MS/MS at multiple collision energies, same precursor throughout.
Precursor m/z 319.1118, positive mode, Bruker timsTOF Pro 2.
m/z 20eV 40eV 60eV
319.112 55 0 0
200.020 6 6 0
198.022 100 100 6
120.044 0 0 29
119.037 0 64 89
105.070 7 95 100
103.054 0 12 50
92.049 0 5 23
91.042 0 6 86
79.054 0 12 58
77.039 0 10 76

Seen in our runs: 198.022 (C8H8NO3S+) tops the low-energy scan, 105.070 (C8H9+) tops the high-energy scan.
Precursor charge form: [M+H]+. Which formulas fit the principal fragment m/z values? 198.022 C8H8NO3S+, 120.044 C7H6NO+, 119.037 C7H5NO+, 105.070 C8H9+, 103.054 C8H7+, 92.049 C6H6N+, 91.042 C6H5N+, 79.054 C6H7+. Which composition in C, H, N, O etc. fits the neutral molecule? C16H18N2O3S. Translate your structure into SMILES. CS(=O)(=O)Nc1ccc(C(=O)NCCc2ccccc2)cc1.
